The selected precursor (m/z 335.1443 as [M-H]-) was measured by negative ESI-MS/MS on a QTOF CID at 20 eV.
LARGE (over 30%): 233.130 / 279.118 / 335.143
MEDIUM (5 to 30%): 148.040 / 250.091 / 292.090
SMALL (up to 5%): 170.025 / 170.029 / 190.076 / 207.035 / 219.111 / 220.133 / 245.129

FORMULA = C17H24N2O3S
SMILES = CCC(=O)N1CSCC1C(=O)Nc1ccc(OC(C)C)cc1C
